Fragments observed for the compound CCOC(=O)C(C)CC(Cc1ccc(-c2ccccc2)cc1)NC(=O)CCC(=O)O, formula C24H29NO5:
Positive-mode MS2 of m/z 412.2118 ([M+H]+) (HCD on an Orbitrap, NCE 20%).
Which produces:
193.101 36
221.132 34
231.117 21
249.127 46
266.154 999
295.169 20
320.165 21
348.159 70
